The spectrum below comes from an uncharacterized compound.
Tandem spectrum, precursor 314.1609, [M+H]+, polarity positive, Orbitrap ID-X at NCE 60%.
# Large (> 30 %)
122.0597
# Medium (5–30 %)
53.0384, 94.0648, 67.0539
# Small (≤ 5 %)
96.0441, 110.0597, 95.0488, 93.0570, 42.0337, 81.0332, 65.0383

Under [M+H]+, neutral M equals 314.1609 - 1.0073 = 313.1536 Da.
Of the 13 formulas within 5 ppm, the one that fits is C16H19N5O2 (-0.8 ppm, RDBE 10).
Interpretation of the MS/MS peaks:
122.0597 C7H8NO+, loss of C9H12N4O
94.0648 C6H8N+, loss of C10H12N4O2
67.0539 C5H7+, loss of C11H13N5O2
53.0384 C4H5+, loss of C12H15N5O2
Result: N-{1-[(6-METHOXYPYRIDIN-3-YL)METHYL]PYRROLIDIN-3-YL}PYRAZINE-2-CARBOXAMIDE | C16H19N5O2 | COc1ccc(CN2CCC(NC(=O)c3cnccn3)C2)cn1
